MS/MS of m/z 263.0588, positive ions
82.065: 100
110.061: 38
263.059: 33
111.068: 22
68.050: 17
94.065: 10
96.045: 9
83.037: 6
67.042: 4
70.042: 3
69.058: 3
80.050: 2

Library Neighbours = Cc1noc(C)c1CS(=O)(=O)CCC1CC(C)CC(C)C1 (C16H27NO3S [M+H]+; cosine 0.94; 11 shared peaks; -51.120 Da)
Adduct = [M+H]+
Candidate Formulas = C10H12ClFN2O3 (-2.0 ppm), C13H11ClN2O2 (+2.4 ppm), C6H8ClFN8O (+8.2 ppm); 37 CHNOPSFCl formulas within 10 ppm
Formula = C13H11ClN2O2
Precursor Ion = C13H12ClN2O2+
Fragments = 111.068 C6H9NO+; 110.061 C6H8NO+; 82.065 C5H8N+
Smiles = Cc1noc(C)c1COc1ccc(C#N)cc1Cl
Instrument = Bruker timsTOF Pro 2
Collision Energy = 20/40/60 eV combined
Ccs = 162.8
